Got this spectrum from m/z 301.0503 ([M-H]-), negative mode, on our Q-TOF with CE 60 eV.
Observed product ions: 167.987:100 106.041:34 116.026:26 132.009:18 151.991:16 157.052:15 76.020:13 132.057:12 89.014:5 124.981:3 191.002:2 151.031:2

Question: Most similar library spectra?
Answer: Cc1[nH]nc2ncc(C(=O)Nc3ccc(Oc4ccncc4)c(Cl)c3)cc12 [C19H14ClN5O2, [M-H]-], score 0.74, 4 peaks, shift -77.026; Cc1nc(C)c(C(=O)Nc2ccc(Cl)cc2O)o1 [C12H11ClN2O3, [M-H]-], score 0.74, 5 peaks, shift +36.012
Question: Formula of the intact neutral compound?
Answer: C14H11ClN4O2
Question: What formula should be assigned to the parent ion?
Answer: C14H10ClN4O2-
Question: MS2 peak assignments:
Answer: 167.987 C7H3ClNO2-, 157.052 C8H5N4-, 151.991 C7H3ClNO-, 132.009 C7H2NO2-, 116.026 C6H2N3-
Question: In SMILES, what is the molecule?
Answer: c12ncc(C(=O)Nc3cccc(Cl)c3O)cc1c(C)[nH]n2
